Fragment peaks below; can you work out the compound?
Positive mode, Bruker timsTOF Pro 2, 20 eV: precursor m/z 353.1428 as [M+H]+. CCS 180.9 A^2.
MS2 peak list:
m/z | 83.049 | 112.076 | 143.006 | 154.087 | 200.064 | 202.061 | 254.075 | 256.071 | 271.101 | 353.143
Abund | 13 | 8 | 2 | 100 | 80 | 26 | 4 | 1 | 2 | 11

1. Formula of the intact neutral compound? C18H22ClFN2O2
2. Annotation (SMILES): CC1CC1C(=O)NCCC(=O)N(Cc1c(F)cccc1Cl)C1CC1
3. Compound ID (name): N-[(2-chloro-6-fluorophenyl)methyl]-N-cyclopropyl-3-[(2-methylcyclopropyl)formamido]propanamide
